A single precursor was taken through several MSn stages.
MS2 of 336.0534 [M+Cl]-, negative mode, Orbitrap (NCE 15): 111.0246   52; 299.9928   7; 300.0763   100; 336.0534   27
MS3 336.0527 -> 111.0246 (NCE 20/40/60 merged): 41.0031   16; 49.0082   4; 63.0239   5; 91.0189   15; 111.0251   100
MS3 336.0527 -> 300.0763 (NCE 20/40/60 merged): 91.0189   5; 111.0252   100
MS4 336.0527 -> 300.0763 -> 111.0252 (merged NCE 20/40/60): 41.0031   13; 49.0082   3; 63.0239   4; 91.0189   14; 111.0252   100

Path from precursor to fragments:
C13H11ClF4N3O- -(C7H7ClF3N3)-> C6H4FO-
C13H11ClF4N3O- -(ClH)-> C13H10F4N3O- -(C7H6F3N3)-> C6H4FO-
{"formula": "C13H11F4N3O", "smiles": "Fc1ccc(OCCNc2cc(C(F)(F)F)ncn2)cc1"}
